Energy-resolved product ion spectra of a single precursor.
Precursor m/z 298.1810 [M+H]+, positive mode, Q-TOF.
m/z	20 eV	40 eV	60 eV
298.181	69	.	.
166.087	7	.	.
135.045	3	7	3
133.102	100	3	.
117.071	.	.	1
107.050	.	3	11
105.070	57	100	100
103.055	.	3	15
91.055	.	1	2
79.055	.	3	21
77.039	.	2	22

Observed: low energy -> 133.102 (C10H13+) base peak; high energy -> 105.070 (C8H9+) base peak.
1. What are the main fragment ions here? 133.102 C10H13+, 107.050 C7H7O+, 105.070 C8H9+, 103.055 C8H7+, 79.055 C6H7+, 77.039 C6H5+
2. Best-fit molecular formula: C19H23NO2
3. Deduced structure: Cc1ccc(CC(C)N(C)Cc2ccc(C(=O)O)cc2)cc1
